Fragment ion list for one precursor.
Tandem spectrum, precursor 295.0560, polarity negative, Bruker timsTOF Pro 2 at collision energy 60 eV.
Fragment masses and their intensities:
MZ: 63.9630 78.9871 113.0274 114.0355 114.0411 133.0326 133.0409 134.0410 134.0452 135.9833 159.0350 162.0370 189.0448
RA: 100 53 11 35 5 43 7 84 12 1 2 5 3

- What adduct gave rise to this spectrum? [M-H]-
- What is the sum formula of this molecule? C13H13FN2O3S
- Proposed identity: 4-fluoro-2-(3-methanesulfonylazetidine-1-carbonyl)-1H-indole
- Any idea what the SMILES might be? CS(=O)(=O)C1CN(C(=O)c2cc3c(F)cccc3[nH]2)C1
